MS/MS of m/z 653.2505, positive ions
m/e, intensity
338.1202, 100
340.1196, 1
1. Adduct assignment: [2M+Na]+
2. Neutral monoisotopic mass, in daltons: 315.1304
3. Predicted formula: C15H22FNO3S
4. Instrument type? Bruker timsTOF Pro 2
5. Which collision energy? 40 eV
6. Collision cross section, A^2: 250.2
